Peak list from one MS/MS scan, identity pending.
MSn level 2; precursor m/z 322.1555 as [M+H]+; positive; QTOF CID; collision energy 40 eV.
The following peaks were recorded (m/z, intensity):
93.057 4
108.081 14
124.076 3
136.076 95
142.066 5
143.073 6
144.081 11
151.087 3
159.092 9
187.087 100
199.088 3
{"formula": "C19H19N3O2", "smiles": "Cc1cc(C(=O)NCc2c(C)cc(C)[nH]c2=O)c2ccccc2n1"}
